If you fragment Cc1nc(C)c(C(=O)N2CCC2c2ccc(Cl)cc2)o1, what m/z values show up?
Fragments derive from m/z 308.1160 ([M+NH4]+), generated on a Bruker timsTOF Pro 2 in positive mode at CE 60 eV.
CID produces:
74.0152 (35, C6H2+), 75.0232 (128, C6H3+), 111.0000 (999, C6H4Cl+), 138.9949 (229)
CCS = 173.1
